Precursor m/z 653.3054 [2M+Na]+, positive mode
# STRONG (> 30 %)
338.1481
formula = C17H21N3O3
fragments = 338.1481 C17H21N3NaO3+
instrument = Bruker timsTOF Pro 2
collision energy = 40 eV
ccs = 247.4
